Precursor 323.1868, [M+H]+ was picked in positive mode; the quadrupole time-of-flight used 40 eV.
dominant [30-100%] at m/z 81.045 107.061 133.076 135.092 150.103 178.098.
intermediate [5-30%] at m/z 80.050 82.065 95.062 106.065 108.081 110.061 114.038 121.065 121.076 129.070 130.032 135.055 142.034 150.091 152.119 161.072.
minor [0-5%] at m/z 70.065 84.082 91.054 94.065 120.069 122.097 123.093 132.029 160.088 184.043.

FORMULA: C19H22N4O
FRAGMENTS: 178.098 C9H12N3O+, 133.076 C8H9N2+, 81.045 C4H5N2+
SMILES: O=C(NC1C2Cc3ccccc3C21)N1CCCC(c2cn[nH]c2)C1
